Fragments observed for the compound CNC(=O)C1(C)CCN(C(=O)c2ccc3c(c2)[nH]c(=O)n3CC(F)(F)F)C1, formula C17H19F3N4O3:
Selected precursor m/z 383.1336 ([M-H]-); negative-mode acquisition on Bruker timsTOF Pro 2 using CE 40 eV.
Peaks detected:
above 30% of base peak: 315.1270 363.1282 [C17H17F2N4O3-]
5-30%: 127.0305 [C8H3N2-] 285.1362 [C15H17N4O2-] 343.1230 [C17H16FN4O3-]
below 5%: 112.0769 [C6H10NO-] 183.0440 295.1201 [C16H15N4O2-]
Collision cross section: 190.2
